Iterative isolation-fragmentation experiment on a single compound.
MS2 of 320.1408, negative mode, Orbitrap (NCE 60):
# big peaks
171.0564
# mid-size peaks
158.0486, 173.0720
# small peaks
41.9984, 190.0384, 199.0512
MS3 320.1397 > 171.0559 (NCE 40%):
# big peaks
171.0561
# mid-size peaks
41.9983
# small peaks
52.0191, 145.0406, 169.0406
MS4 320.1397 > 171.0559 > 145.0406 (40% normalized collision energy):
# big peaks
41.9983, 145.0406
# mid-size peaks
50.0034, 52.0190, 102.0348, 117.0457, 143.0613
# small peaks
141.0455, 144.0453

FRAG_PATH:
C19H18N3O2- -(C9H11NO)-> C10H7N2O- -(C2H2)-> C8H5N2O-
{"adduct": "[M-H]-", "formula": "C19H19N3O2", "class": "Organoheterocyclic compounds > Diazanaphthalenes > Benzodiazines", "smiles": "CC(NC(=O)CCc1nc2ccccc2c(=O)[nH]1)c1ccccc1"}
